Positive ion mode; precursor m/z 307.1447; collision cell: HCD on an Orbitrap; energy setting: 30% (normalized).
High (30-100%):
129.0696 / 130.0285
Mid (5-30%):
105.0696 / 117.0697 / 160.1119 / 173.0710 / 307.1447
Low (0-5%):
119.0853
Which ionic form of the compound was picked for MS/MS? [M+H]+. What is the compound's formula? C19H18N2O2. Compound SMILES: CN(CC1Cc2ccccc2CO1)C(=O)c1ccc(C#N)cc1.
